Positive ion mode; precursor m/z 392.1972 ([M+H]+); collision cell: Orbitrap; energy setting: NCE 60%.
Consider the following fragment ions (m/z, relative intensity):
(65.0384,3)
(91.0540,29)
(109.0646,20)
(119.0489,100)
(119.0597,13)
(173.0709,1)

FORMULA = C23H25N3O3
SMILES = Cc1ccc(C(=O)N2CCC(NC(=O)Cc3ccc4c(c3)NC(=O)C4)CC2)cc1
